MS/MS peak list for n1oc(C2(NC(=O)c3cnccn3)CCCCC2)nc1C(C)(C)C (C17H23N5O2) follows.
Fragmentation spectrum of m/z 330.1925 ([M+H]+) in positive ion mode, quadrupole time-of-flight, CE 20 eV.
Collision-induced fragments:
+++ [over 30%]: [204.1140 [C11H14N3O+], 207.1496 [C12H19N2O+], 330.1928 [C17H24N5O2+]]
++ [5 to 30%]: [124.0510 [C5H6N3O+]]
+ [up to 5%]: [81.0703 [C6H9+], 151.0869 [C8H11N2O+]]
Ion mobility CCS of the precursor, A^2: 180.2
